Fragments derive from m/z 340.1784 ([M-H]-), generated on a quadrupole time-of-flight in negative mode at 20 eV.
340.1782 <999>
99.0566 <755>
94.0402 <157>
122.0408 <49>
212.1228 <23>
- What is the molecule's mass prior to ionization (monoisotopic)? 341.1852
- Top-ranked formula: C18H23N5O2
- Give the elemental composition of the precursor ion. C18H22N5O2-
- Neutral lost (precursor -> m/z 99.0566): C14H15N3O
- Deduced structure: c1ccccc1CCCn1ccnc1CNC(=O)N1CCNC(=O)C1
